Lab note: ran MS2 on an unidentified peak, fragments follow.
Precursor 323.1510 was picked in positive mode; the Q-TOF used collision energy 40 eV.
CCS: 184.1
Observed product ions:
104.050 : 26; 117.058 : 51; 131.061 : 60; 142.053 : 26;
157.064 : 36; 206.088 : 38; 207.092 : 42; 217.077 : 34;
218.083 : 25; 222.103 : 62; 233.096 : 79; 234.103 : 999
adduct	[M+H]+
formula	C18H18N4O2
smiles	c1c(CNC(=O)COC)c(-c2ccncc2)nn1-c1ccccc1
